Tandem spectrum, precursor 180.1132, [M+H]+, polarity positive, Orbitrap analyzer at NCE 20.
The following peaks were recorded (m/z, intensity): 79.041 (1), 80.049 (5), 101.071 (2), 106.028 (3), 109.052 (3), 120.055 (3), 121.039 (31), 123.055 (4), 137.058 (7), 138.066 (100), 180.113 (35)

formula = C9H13N3O
groups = amide, pyridine
smiles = CC(C)NNC(=O)c1ccncc1
name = iproniazid
